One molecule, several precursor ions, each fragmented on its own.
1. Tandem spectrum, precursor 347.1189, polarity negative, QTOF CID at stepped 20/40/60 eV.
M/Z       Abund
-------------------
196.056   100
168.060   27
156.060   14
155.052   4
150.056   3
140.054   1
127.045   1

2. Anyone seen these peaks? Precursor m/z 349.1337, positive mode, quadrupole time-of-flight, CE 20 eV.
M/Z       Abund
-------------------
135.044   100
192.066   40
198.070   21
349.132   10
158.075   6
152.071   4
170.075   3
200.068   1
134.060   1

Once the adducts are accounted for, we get 348.1262 from 347.1189 as [M-H]-; 348.1264 from 349.1337 as [M+H]+.
Q: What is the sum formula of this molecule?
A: C16H20N4O3S
Q: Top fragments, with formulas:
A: from the [M+H]+ precursor, 198.070 C8H12N3OS+, 192.066 C10H10NO3+, 158.075 C6H12N3S+, 152.071 C8H10NO2+, 135.044 C8H7O2+
Q: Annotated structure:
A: COc1ccc(C(=O)NC(=O)CSc2n[nH]c(C(C)(C)C)n2)cc1
